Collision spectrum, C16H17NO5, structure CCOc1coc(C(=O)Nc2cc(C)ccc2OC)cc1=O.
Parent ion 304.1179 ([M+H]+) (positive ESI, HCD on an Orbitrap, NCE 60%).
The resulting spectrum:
Faint [up to 5%] at m/z 83.0130, 95.0130, 148.0766, 244.0626.
Moderate [5 to 30%] at m/z 55.0180, 67.0180, 137.0842, 139.0033, 176.0718, 216.0673.
Intense [over 30%] at m/z 113.0238, 122.0606.
